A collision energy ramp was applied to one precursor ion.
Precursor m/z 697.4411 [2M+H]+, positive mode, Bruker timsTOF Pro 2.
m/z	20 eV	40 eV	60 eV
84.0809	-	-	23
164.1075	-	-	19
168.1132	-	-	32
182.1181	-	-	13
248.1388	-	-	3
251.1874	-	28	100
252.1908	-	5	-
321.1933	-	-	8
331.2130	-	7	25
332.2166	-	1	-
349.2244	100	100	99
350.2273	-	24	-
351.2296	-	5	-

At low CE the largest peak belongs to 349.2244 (C18H29N4O3+); by high CE, 251.1874 (C13H23N4O+) is largest.
1. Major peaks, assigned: 349.2244 C18H29N4O3+; 331.2130 C18H27N4O2+; 251.1874 C13H23N4O+; 182.1181 C10H16NO2+; 168.1132 C8H14N3O+; 164.1075 C10H14NO+; 84.0809 C5H10N+
2. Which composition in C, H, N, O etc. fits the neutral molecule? C18H28N4O3
3. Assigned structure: CC(C)N(C)c1cnn(C2CCCN(C(=O)C3(O)CCC3)C2)c(=O)c1
